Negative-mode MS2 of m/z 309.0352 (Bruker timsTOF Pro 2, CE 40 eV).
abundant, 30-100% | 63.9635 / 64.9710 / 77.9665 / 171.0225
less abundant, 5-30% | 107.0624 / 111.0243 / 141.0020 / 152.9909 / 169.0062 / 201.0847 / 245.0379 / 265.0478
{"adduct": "[M-H]-", "neutral_losses": "CO2 (carbon dioxide) to 265.0478", "formula": "C13H11FN2O4S", "smiles": "O=C(O)c1ccc(F)c(S(=O)(=O)NCc2ccccn2)c1"}
